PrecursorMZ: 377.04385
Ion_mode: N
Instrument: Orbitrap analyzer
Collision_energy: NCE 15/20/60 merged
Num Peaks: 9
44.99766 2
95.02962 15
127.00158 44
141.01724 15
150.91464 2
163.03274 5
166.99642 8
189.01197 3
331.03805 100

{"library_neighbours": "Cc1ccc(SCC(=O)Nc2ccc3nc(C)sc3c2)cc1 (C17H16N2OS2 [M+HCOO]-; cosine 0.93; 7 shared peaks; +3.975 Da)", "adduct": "[M+HCOO]-", "candidate_formulas": "C16H13FN2OS2 (+0.9 ppm), C15H9FN2O6 (+3.6 ppm), C11H14ClN4O4P (+4.6 ppm), C15H9F5O3 (-4.6 ppm); 53 CHNOPSFCl formulas within 5 ppm", "formula": "C16H13FN2OS2", "precursor_ion": "C17H14FN2O3S2-", "fragments": "331.03805 C16H12FN2OS2-, 189.01197 C9H5N2OS-, 163.03274 C8H7N2S-, 95.02962 C6H4F-", "smiles": "Cc1nc2cc(NC(=O)CSc3ccc(F)cc3)ccc2s1"}
